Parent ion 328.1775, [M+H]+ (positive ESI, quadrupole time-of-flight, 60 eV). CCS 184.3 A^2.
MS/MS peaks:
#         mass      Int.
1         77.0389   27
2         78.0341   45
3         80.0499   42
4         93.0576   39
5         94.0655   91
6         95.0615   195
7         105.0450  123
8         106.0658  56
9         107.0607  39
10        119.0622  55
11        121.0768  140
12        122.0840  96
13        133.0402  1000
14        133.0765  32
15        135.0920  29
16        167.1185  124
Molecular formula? C17H21N5O2. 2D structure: Cc1[nH]c(C#N)cc1C(=O)NCC1CCCOC1c1ccnn1C.
